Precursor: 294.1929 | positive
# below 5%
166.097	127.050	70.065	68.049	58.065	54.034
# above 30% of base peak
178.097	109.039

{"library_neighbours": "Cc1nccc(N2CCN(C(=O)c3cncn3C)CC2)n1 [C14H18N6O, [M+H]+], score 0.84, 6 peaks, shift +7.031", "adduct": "[M+H]+", "neutral_mass": "293.1852", "candidate_formulas": "C14H23N5O2 (+1.5 ppm), C11H24FN5O3 (-2.4 ppm), C14H31NOS2 (+3.1 ppm), C9H24ClN9 (+4.4 ppm), C13H28ClN3O2 (-4.7 ppm); 6 CHNOPSFCl formulas within 5 ppm", "formula": "C14H23N5O2", "precursor_ion": "C14H24N5O2+", "fragments": "178.097 C9H12N3O+, 109.039 C5H5N2O+, 58.065 C3H8N+", "groups": "amide, tertiary amine, pyrazole", "smiles": "CCNC(=O)CN1CCCN(C(=O)c2ccnn2C)CC1", "instrument": "Orbitrap ID-X", "collision_energy": "NCE 60%"}
